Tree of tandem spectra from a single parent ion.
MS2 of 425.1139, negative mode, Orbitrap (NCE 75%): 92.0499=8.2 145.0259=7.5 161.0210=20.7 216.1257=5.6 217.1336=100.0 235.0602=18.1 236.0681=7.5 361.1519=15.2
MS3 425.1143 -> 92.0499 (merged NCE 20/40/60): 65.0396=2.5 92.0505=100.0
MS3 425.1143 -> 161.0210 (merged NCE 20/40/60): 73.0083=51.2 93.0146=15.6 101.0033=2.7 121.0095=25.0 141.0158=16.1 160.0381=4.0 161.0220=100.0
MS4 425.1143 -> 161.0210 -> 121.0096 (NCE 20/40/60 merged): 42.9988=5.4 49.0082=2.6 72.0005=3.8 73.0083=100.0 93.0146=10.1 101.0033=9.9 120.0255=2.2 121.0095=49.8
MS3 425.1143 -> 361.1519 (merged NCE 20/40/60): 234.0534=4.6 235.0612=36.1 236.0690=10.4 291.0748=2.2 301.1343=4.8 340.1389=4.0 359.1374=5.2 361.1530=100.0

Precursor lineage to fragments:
C20H20F3N2O3S- -(C14H14F3NO3S)-> C6H6N-
Q: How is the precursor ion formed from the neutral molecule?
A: [M-H]-
Q: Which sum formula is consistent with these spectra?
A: C20H21F3N2O3S
Q: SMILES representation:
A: O=C(c1ccc(NS(=O)(=O)c2cccc(C(F)(F)F)c2)cc1)N1CCCCCC1
